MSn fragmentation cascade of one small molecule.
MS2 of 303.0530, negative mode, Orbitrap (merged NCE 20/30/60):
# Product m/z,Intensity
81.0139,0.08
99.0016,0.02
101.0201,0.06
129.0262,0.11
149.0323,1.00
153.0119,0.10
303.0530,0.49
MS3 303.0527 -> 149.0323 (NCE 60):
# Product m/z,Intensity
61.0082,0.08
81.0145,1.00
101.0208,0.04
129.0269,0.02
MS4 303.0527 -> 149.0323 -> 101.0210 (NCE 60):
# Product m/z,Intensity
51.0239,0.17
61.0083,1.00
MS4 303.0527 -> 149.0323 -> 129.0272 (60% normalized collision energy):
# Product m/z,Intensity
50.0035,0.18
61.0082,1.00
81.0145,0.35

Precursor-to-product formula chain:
C11H10F3N4OS- -(C6H6N2OS)-> C5H4F3N2- -(FHN2)-> C5H3F2-
C11H10F3N4OS- -(C6H6N2OS)-> C5H4F3N2- -(FH)-> C5H3F2N2-
Q: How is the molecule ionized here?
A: [M-H]-
Q: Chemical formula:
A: C11H11F3N4OS
Q: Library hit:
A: 3-[5-methyl-3-(trifluoromethyl)-1H-pyrazol-1-yl]-N-(1,3-thiazol-2-yl)propanamide
Q: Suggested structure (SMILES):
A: Cc1cc(C(F)(F)F)nn1CCC(=O)Nc1nccs1
